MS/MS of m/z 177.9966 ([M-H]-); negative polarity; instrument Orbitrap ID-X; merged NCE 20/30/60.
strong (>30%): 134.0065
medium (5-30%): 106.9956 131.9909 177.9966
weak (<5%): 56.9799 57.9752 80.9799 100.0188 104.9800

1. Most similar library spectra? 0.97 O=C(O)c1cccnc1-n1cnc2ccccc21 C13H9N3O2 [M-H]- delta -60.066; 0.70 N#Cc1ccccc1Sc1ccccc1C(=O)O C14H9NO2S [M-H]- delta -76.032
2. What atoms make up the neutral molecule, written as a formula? C8H5NO2S
3. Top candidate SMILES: c1c(C(=O)O)ccc2cnsc12
